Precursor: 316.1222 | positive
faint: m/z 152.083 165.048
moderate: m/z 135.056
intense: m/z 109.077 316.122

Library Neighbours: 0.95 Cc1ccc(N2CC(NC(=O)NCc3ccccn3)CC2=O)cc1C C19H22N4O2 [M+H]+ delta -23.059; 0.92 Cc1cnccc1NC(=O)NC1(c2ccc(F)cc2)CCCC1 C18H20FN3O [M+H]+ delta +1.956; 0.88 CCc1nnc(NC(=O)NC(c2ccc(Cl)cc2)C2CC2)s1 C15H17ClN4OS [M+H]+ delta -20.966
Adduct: [M+H]+
Candidate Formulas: C9H16F3N5O4 (-1.6 ppm), C17H18ClN3O (+3.4 ppm), C13H24Cl2FNO2 (-6.0 ppm), C9H19F2N5O3S (-8.7 ppm); 41 CHNOPSFCl formulas within 10 ppm
Formula: C17H18ClN3O
Precursor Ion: C17H19ClN3O+
Fragments: 135.056 C7H7N2O+; 109.077 C6H9N2+
Name: 3-[1-(4-chlorophenyl)cyclobutyl]-1-(3-methylpyridin-4-yl)urea
Smiles: c1cc(C2(NC(=O)Nc3ccncc3C)CCC2)ccc1Cl
Instrument: Bruker timsTOF Pro 2
Collision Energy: 20 eV
